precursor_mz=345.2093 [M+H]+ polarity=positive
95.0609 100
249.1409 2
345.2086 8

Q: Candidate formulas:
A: C10H28N6O7 (+0.2 ppm), C19H25FN4O (+2.3 ppm), C22H24N4 (+5.6 ppm); 32 CHNOPSFCl formulas within 10 ppm
Q: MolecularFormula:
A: C19H25FN4O
Q: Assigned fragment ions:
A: 95.0609 C5H7N2+
Q: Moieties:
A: amide, tertiary amine, benzene ring, pyrazole, aryl fluoride
Q: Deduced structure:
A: Cn1cc(CN2CCCN(C(=O)CCc3ccc(F)cc3)CC2)cn1
Q: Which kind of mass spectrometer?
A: Bruker timsTOF Pro 2
Q: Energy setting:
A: 20/40/60 eV combined
Q: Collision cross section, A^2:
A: 176.2
